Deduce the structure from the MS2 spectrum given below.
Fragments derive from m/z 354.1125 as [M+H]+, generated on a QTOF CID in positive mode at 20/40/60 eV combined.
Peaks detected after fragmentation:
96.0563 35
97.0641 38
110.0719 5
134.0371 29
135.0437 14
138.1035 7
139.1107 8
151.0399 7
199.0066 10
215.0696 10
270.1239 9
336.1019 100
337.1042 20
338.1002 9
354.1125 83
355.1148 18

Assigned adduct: [M+H]+. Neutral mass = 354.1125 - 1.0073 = 353.1052 Da.
Taking C15H19N3O5S from the 93 candidates at 10 ppm (+1.9 ppm error, RDBE 8).
Identify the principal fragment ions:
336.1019 C15H18N3O4S+, loss of water (H2O)
199.0066 C8H7O4S+, loss of C7H13N3O
138.1035 C7H12N3+, loss of C8H8O5S
134.0371 C3H8N3OS+, loss of C12H12O4
96.0563 C4H6N3+, loss of C11H14O5S
Rough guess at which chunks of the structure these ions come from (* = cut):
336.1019 *C(=O)c1cc(S(=O)(=O)Nc2cc(CCCC)n[nH]2)ccc1OC
199.0066 *C(=O)c1cc(S(*)(=O)=O)ccc1OC
138.1035 *Nc1cc(CCCC)n[nH]1
96.0563 *Cc1cc(N*)[nH]n1
Conclusion: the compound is CCCCc1cc(NS(=O)(=O)c2ccc(OC)c(C(=O)O)c2)[nH]n1, formula C15H19N3O5S.
